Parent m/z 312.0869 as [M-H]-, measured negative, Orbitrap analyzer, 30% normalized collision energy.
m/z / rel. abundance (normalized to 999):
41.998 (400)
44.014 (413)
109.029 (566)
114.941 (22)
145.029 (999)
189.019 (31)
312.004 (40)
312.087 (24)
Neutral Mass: 313.0950
Formula: C17H15NO5
Fragments: 145.029 C9H5O2-, 109.029 C6H5O2-, 44.014 CH2NO-, 41.998 CNO-
Diagnostic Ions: 41.998 = cyanate
Groups: amide; alcohol; benzene ring; furan
Smiles: O=C(NCCC(O)c1ccco1)c1cc(=O)c2ccccc2o1
